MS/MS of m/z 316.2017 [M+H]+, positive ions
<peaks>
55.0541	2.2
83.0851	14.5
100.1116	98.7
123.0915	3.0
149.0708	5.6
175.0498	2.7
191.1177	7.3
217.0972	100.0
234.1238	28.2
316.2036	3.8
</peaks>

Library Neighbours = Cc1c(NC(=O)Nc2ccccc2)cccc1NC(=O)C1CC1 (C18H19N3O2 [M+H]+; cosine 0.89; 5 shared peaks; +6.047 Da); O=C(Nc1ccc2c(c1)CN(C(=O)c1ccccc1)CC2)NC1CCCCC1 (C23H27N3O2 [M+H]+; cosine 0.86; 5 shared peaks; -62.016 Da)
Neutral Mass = 315.1947
Formula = C18H25N3O2
Precursor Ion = C18H26N3O2+
Fragments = 234.1238 C12H16N3O2+, 217.0972 C12H13N2O2+, 100.1116 C6H14N+
Smiles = Cc1ccc(NC(=O)NC2CCCCC2)cc1NC(=O)C1CC1
Instrument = Orbitrap ID-X
Collision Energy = 30% (normalized)
